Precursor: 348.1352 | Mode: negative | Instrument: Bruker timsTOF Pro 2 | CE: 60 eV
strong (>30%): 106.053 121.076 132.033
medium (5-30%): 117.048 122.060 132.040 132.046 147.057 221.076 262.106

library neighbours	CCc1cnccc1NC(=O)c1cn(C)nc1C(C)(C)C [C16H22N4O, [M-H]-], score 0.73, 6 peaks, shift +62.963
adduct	[M-H]-
neutral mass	349.1426
formula	C20H19N3O3
rdbe	13
smiles	N(C(=O)c1ccco1)c1cc(C(=O)Nc2ccncc2CC)ccc1C
name	N-{5-[(3-ethylpyridin-4-yl)carbamoyl]-2-methylphenyl}furan-2-carboxamide
